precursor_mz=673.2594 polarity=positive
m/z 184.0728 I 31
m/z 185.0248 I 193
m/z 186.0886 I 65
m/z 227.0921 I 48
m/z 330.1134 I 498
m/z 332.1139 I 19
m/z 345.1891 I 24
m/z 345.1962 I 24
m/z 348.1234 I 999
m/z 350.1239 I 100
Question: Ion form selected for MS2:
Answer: [2M+Na]+
Question: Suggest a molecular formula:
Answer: C16H23NO4S
Question: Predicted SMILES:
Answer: CC(C)CS(=O)(=O)CC(=O)N1CCC(C)c2cccc(O)c21
Question: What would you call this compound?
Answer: 1-(8-hydroxy-4-methyl-1,2,3,4-tetrahydroquinolin-1-yl)-2-(2-methylpropanesulfonyl)ethan-1-one
Question: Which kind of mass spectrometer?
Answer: Bruker timsTOF Pro 2
Question: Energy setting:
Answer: 60 eV
Question: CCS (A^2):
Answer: 260.1
